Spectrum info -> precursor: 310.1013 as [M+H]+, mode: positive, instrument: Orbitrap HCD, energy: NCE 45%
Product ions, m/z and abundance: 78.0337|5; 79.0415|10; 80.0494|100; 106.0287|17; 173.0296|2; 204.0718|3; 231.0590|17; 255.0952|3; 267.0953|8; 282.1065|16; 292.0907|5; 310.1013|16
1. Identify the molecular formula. C17H15N3OS
2. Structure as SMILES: Cc1ccc(-c2csc(NC(=O)c3ccncc3)n2)cc1C
